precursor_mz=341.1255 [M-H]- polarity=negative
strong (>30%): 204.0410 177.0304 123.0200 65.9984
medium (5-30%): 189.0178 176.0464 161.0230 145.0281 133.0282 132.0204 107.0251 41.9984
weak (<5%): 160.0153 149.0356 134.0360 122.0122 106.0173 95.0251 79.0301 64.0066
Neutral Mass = 342.1328
Formula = C17H18N4O4
Fragments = 204.0410 C9H6N3O3-; 189.0178 C8H3N3O3-; 177.0304 C8H5N2O3-; 176.0464 C8H6N3O2-; 161.0230 C7H3N3O2-; 133.0282 C6H3N3O-; 132.0204 C6H2N3O-; 41.9984 CNO-
Diagnostic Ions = 41.9984 = cyanate
Smiles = CCOc1ccc(NC(=O)Cn2c(C)nc3onc(C)c3c2=O)cc1
Name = 2-{3,6-DIMETHYL-4-OXO-4H,5H-[1,2]OXAZOLO[5,4-D]PYRIMIDIN-5-YL}-N-(4-ETHOXYPHENYL)ACETAMIDE
Instrument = Orbitrap ID-X, MSn scans merged into one pseudo-MS2
Collision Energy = merged NCE 15/20/40/60
